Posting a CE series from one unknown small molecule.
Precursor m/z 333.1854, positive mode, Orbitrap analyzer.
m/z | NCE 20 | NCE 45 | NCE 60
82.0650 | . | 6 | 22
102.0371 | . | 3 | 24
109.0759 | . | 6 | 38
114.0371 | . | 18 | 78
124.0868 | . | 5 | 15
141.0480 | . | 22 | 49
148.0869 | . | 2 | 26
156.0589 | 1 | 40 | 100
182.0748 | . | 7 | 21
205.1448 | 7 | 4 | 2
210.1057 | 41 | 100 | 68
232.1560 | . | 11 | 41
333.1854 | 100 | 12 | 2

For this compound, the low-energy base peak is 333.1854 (C16H25N6S+) and the high-energy base peak is 156.0589 (C6H10N3S+).
1. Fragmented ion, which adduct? [M+H]+
2. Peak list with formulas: 210.1057 C10H16N3S+; 182.0748 C8H12N3S+; 156.0589 C6H10N3S+; 148.0869 C8H10N3+; 141.0480 C6H9N2S+; 124.0868 C6H10N3+; 109.0759 C6H9N2+; 82.0650 C5H8N+
3. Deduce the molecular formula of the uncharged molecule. C16H24N6S
4. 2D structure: Cc1cnc(N(C)C2CCCN(c3nc(C(C)C)ns3)C2)nc1
